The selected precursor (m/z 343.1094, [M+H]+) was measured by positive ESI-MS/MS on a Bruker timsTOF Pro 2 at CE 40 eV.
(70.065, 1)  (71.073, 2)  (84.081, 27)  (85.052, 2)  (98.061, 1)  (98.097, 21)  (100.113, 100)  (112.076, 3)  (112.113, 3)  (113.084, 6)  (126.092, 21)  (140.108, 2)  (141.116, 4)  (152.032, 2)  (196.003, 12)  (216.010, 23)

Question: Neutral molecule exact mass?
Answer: 342.1014
Question: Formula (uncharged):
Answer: C16H17F3N2OS
Question: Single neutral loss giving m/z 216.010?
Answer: C7H13NO
Question: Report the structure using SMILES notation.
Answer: C1CN(C(=O)CSc2ccc(C#N)c(C(F)(F)F)c2)CCC1C
